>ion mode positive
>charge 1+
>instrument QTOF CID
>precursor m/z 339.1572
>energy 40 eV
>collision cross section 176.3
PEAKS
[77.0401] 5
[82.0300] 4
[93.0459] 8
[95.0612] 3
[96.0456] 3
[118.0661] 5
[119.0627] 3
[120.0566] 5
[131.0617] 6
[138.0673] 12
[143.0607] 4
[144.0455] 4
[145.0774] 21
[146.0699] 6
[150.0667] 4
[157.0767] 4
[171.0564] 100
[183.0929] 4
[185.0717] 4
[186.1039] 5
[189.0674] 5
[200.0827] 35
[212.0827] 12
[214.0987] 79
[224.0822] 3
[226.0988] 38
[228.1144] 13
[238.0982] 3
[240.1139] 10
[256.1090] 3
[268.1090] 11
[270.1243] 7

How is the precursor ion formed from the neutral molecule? [M+H]+. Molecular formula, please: C17H18N6O2. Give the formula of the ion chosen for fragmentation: C17H19N6O2+. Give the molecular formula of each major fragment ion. 228.1144 C13H14N3O+, 226.0988 C13H12N3O+, 214.0987 C12H12N3O+, 212.0827 C12H10N3O+, 200.0827 C11H10N3O+, 171.0564 C10H7N2O+, 145.0774 C9H9N2+, 138.0673 C6H8N3O+. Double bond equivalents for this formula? 12. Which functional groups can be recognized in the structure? benzene ring, morpholine, pyrimidine. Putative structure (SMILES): c1ccc(Oc2ccnc(N3CCOC(Cn4ccnn4)C3)n2)cc1.
